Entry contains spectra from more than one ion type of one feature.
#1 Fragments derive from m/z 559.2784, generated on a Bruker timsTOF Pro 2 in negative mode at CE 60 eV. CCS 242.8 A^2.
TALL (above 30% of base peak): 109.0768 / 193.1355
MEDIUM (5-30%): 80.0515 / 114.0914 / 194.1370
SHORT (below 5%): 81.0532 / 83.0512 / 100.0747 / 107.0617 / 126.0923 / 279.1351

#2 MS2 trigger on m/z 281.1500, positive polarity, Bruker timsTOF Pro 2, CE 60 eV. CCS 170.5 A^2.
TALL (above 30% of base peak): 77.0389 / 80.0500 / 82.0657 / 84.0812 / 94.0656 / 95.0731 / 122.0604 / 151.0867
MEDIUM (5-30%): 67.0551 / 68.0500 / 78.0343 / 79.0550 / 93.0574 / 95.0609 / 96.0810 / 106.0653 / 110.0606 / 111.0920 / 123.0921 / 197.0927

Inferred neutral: 280.1428 from 559.2784 as [2M-H]-, 280.1427 from 281.1500 as [M+H]+
{"formula": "C14H20N2O4", "fragments": "from the [M+H]+ precursor, 122.0604 C7H8NO+; 95.0731 C6H9N+; 94.0656 C6H8N+; 82.0657 C5H8N+; 80.0500 C5H6N+", "smiles": "CCCCC(=O)N1CCC(c2cc(C(=O)O)on2)CC1", "name": "3-(1-pentanoylpiperidin-4-yl)-1,2-oxazole-5-carboxylic acid"}
